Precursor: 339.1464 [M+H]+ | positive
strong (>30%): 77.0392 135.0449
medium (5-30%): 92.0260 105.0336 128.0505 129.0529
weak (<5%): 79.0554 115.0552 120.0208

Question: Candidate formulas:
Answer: C15H19FN4O4 (+0.3 ppm), C15H27FO3S2 (+1.7 ppm), C18H18N4O3 (+3.6 ppm), C13H24F2N4S2 (-5.7 ppm), C15H19F5N2O (-7.8 ppm); 51 CHNOPSFCl formulas within 10 ppm
Question: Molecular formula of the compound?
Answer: C18H18N4O3
Question: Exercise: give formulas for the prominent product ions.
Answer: 135.0449 C8H7O2+, 92.0260 C4H2N3+, 77.0392 C6H5+
Question: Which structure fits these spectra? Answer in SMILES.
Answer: n1cnn(CCOc2cccc(NC(=O)c3ccccc3OC)c2)c1
Question: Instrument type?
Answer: Bruker timsTOF Pro 2
Question: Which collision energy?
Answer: 60 eV
Question: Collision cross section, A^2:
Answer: 175.9
